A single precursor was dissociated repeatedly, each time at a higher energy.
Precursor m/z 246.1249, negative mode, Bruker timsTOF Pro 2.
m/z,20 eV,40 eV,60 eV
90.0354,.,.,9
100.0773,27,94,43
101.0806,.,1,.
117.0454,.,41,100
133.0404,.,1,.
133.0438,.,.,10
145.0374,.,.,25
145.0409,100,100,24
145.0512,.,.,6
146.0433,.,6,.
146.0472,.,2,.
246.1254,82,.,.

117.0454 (C7H5N2-) becomes the base peak at high energy, while 145.0409 (C8H5N2O-) holds that role at low energy.
{"adduct": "[M-H]-", "formula": "C13H17N3O2", "name": "2,2-dimethyl-N-[(2-oxo-2,3-dihydro-1H-1,3-benzodiazol-5-yl)methyl]propanamide", "smiles": "CC(C)(C)C(=O)NCc1ccc2[nH]c(=O)[nH]c2c1"}
